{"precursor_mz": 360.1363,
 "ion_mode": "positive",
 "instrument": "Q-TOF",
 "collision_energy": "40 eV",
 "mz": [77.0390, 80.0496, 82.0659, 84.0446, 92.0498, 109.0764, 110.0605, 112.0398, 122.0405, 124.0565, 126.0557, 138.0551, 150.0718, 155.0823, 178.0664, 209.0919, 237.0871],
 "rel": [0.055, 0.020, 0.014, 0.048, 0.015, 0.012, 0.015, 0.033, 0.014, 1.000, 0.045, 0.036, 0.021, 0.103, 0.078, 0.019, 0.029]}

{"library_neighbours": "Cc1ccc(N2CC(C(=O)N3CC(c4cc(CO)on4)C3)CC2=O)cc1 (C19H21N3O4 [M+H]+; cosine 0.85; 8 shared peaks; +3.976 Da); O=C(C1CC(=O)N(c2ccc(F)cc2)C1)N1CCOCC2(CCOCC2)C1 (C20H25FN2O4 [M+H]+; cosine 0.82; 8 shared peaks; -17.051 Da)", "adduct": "[M+H]+", "formula": "C18H18FN3O4", "precursor_ion": "C18H19FN3O4+", "groups": "amide; lactam; alcohol; benzene ring; aryl fluoride", "smiles": "O=C(C1CC(=O)N(c2ccccc2F)C1)N1CC(c2cc(CO)on2)C1"}
